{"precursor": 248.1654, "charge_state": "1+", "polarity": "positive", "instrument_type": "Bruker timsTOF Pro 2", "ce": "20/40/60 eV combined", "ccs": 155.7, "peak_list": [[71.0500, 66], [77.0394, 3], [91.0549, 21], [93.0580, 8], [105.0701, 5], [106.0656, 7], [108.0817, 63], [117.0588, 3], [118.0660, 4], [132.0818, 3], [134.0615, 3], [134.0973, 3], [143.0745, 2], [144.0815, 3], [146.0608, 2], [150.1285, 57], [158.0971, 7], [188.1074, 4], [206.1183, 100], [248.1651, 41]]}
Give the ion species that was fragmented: [M+H]+. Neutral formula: C15H21NO2. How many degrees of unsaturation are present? 6. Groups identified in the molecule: amide; benzene ring. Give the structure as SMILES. Cc1cccc(C(C)C)c1NC(=O)C1CCCO1.
